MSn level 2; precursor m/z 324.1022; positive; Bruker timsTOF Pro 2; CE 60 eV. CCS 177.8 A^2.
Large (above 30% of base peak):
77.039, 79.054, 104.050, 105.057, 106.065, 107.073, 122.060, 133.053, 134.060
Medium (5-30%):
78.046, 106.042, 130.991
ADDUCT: [M+H]+
FORMULA: C14H17N3O4S
GROUPS: carboxylic acid, aniline nitrogen, sulfonamide, benzene ring, pyrazole
SMILES: Cc1cc(NS(=O)(=O)c2cnn(C(C)C)c2)ccc1C(=O)O
